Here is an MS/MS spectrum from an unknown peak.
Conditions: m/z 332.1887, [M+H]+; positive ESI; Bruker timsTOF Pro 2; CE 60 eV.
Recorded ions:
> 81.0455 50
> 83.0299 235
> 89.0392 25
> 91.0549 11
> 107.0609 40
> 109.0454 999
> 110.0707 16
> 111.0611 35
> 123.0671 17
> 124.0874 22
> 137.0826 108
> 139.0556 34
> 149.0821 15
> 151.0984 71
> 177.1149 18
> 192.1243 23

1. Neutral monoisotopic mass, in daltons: 331.1808
2. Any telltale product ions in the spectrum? 109.0454 = fluorobenzyl
3. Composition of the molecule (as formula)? C17H22FN5O
4. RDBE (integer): 9
5. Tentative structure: CNc1cc(N2CCN(Cc3cc(F)ccc3OC)CC2)ncn1
